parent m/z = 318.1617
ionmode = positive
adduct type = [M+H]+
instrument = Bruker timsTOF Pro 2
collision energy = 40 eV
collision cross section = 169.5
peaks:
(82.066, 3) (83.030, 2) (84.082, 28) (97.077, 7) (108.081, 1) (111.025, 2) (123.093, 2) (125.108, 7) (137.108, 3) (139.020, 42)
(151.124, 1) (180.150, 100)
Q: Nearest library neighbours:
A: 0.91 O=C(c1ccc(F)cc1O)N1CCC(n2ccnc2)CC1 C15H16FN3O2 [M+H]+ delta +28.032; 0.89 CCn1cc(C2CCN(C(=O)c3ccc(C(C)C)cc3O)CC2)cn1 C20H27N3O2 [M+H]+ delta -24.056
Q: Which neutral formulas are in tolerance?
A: C17H20FN3O2 (+1.5 ppm), C9H24FN5O4S (+3.5 ppm), C20H19N3O (+5.1 ppm), C10H17F2N9O (+6.3 ppm); 30 CHNOPSFCl formulas within 10 ppm
Q: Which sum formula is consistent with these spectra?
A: C17H20FN3O2
Q: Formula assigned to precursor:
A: C17H21FN3O2+
Q: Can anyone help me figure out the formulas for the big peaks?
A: 180.150 C10H18N3+; 139.020 C7H4FO2+; 125.108 C7H13N2+; 97.077 C5H9N2+; 84.082 C5H10N+
Q: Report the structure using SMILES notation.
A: c1c(F)ccc(C(=O)N2CCC(c3cnn(CC)c3)CC2)c1O
Q: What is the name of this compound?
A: 2-[4-(1-ethyl-1H-pyrazol-4-yl)piperidine-1-carbonyl]-5-fluorophenol
